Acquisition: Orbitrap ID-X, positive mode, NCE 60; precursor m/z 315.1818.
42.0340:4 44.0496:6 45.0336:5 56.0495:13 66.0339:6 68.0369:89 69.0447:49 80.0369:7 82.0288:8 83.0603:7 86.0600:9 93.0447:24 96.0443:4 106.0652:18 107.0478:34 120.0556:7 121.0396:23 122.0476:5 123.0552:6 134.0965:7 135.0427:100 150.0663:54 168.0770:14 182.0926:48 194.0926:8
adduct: [M+H]+
neutral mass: 314.1743
formula: C17H22N4O2
smiles: COCc1nc(OC)cc(N2CC(C)(C)C2c2cccnc2)n1
